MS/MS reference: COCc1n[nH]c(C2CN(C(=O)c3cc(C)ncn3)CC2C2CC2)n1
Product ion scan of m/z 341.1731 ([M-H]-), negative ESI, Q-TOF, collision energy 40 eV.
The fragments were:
192.114:100[C10H14N3O-] 341.173:68[C17H21N6O2-] 219.126:55[C11H15N4O-] 189.113:24[C10H13N4-] 162.102:19[C9H12N3-] 148.050:12[C7H6N3O-] 134.071:9[C7H8N3-] 160.089:9[C9H10N3-] 133.079:6[C8H9N2-] 178.098:5[C9H12N3O-] 106.066:5[C7H8N-] 204.114:4[C11H14N3O-]
Collision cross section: 185.0
